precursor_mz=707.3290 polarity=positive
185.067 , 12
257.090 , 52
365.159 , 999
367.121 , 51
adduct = [2M+Na]+
formula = C18H22N4O3
groups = amide, pyridine
smiles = Cc1cccc(NC(=O)CCNC(=O)c2noc3c2CCCCC3)n1
instrument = Bruker timsTOF Pro 2
collision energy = stepped 20/40/60 eV
ccs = 255.3
